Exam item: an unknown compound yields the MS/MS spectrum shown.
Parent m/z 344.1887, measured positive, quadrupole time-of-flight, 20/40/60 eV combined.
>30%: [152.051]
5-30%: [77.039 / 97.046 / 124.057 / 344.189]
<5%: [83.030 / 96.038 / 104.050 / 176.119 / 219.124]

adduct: [M+H]+
neutral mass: 343.1808
formula: C18H22FN5O
name: 2-fluoro-N-methyl-4-(4-{1H,4H,5H,6H-pyrrolo[3,4-c]pyrazol-1-yl}piperidine-1-carbonyl)aniline
smiles: CNc1ccc(C(=O)N2CCC(n3ncc4c3CNC4)CC2)cc1F
